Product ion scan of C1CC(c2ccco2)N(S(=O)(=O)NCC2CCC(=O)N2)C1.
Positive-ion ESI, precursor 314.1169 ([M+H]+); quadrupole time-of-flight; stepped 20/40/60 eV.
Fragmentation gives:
MODERATE: m/z 77.039	103.055	200.038
MAJOR: m/z 98.060	115.087	121.066	138.092	177.033
